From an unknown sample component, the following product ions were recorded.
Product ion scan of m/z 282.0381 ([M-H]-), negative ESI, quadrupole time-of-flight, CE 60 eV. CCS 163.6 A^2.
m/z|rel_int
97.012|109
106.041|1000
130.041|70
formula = C11H13N3O2S2
groups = aniline nitrogen; sulfonamide; thiophene; pyrimidine
smiles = Cc1cc(C)nc(NS(=O)(=O)c2ccc(C)s2)n1
name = N-(4,6-dimethylpyrimidin-2-yl)-5-methylthiophene-2-sulfonamide
